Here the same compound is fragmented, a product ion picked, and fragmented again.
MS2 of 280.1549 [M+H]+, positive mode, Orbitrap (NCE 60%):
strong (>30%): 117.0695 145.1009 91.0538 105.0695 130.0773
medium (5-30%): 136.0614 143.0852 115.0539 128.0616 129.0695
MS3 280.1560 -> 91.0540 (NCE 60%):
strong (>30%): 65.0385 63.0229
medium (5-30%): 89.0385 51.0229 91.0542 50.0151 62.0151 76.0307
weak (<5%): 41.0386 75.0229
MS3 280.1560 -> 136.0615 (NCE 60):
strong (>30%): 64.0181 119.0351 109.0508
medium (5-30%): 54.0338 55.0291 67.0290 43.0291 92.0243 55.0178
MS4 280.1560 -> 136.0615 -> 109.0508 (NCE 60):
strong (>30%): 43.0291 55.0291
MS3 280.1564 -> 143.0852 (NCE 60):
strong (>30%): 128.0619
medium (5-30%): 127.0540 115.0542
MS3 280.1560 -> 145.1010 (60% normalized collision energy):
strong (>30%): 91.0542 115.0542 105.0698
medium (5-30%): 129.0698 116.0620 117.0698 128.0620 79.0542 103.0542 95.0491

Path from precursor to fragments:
C16H18N5+ -(C9H11N5)-> C7H7+
C16H18N5+ -(C11H12)-> C5H6N5+ -(CHN)-> C4H5N4+
C16H18N5+ -(C5H7N5)-> C11H11+
C16H18N5+ -(C5H5N5)-> C11H13+
Q: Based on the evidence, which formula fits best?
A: C16H17N5
Q: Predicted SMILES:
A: c1ccc2c(c1)CCCC2CNc1ncnc2[nH]ncc12
